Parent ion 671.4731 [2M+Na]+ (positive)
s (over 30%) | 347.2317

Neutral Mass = 324.2413
Formula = C18H32N2O3
Instrument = Bruker timsTOF Pro 2
Collision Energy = 60 eV
Ccs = 267.3
